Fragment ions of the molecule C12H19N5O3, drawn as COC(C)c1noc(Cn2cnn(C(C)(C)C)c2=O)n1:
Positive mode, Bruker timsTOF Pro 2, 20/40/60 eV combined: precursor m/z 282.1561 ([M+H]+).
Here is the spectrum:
70.040 4
98.036 34
101.072 4
113.072 4
126.030 54
168.052 17
226.093 100
282.156 9
CCS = 166.9
